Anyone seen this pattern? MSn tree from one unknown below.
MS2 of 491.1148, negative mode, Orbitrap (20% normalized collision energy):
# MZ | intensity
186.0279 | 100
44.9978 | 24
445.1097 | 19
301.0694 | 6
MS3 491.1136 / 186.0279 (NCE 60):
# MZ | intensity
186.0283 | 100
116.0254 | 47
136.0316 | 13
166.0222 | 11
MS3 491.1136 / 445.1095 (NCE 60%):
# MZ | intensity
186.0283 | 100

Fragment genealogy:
C23H16F5N4O3-, minus C16H13F2NO3 gives C7H3F3N3-
C23H16F5N4O3-, minus CH2O2 gives C22H14F5N4O-
What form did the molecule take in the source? [M+HCOO]-. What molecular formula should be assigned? C22H15F5N4O. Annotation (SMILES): O=C(NCc1ccc(F)cc1F)c1ccc(Cn2c(C(F)(F)F)nc3cccnc32)cc1. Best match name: N-[(2,4-DIFLUOROPHENYL)METHYL]-4-{[2-(TRIFLUOROMETHYL)-3H-IMIDAZO[4,5-B]PYRIDIN-3-YL]METHYL}BENZAMIDE.
